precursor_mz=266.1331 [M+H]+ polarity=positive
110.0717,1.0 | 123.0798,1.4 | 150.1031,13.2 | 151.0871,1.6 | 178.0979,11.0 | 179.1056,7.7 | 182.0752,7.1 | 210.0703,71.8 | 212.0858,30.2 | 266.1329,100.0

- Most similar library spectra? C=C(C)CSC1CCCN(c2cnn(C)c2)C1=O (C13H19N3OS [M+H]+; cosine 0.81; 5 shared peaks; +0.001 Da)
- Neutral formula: C13H19N3OS
- Main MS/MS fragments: 212.0858 C9H14N3OS+; 210.0703 C9H12N3OS+; 179.1056 C9H13N3O+; 178.0979 C9H12N3O+; 150.1031 C8H12N3+
- Which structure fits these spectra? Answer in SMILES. CC=CCSC1CCCN(c2cnn(C)c2)C1=O
- Instrument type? Bruker timsTOF Pro 2
- Collision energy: 20 eV
